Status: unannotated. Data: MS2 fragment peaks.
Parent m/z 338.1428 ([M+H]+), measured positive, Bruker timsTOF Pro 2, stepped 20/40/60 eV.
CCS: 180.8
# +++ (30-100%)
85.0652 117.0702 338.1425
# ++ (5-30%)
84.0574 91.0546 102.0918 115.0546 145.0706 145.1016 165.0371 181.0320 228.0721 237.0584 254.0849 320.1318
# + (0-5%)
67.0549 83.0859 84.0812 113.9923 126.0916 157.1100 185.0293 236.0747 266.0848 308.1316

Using [M+H]+, the arithmetic 338.1428 - 1.0073 gives 337.1355 Da for M.
Formula: C17H23NO4S, +2.2 ppm, RDBE 7 (one of 50 candidates at 10 ppm).
My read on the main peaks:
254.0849 C12H16NO3S+, loss of C5H8O
237.0584 C12H13O3S+, loss of C5H11NO
181.0320 C9H9O2S+, loss of C8H15NO2
117.0702 C9H9+, loss of C8H15NO4S
115.0546 C9H7+, loss of C8H17NO4S
91.0546 C7H7+, loss of C10H17NO4S; benzyl/tropylium
85.0652 C5H9O+, loss of C12H15NO3S
Fragment-to-structure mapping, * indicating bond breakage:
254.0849 *NC(=O)C(C)S(=O)(=O)c1ccc2c(c1)CCC2
237.0584 *C(=O)C(C)S(=O)(=O)c1ccc2c(c1)CCC2
181.0320 *S(=O)(=O)c1ccc2c(c1)CCC2
117.0702 *c1ccc2c(c1)CCC2
Identified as 2-(2,3-dihydro-1H-indene-5-sulfonyl)-N-[(oxolan-2-yl)methyl]propanamide (C17H23NO4S); SMILES: CC(C(=O)NCC1CCCO1)S(=O)(=O)c1ccc2c(c1)CCC2
